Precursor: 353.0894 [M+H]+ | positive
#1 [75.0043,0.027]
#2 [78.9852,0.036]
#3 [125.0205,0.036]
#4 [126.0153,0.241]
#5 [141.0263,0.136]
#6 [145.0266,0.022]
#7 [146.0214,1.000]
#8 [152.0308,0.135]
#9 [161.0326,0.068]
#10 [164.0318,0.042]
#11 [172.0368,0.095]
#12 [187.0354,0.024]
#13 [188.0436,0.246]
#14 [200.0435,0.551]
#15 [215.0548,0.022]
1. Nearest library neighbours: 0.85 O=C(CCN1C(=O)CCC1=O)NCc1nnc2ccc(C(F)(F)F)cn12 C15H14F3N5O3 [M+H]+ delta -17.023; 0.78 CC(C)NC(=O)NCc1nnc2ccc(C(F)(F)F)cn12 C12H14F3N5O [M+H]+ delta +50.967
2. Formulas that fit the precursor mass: C12H15F3N4O3S (+1.2 ppm), C9H15Cl2FN10 (-6.0 ppm), C11H18Cl2F4N4 (-6.6 ppm), C8H22Cl2N6O3S (-8.5 ppm); 125 CHNOPSFCl formulas within 10 ppm
3. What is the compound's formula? C12H15F3N4O3S
4. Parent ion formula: C12H16F3N4O3S+
5. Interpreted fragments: 200.0435 C8H5F3N3+; 188.0436 C7H5F3N3+; 78.9852 CH3O2S+
6. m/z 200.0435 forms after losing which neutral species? C4H11NO3S
7. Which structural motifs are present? methoxy, sulfonamide, pyridine, trifluoromethyl
8. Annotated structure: COC(C)CS(=O)(=O)NCc1nnc2ccc(C(F)(F)F)cn12
9. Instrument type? Bruker timsTOF Pro 2
10. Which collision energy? 60 eV
11. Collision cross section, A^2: 173.0
